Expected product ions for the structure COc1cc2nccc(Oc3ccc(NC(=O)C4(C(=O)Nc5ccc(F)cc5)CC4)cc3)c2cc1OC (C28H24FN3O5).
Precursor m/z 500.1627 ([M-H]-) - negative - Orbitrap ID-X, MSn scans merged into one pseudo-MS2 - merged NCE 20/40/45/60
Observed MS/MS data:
500.1609 / 100; 178.0671 / 96; 110.0410 / 59; 295.1076 / 30; 280.0843 / 15
363.1335 / 9; 146.0246 / 7; 90.0348 / 6
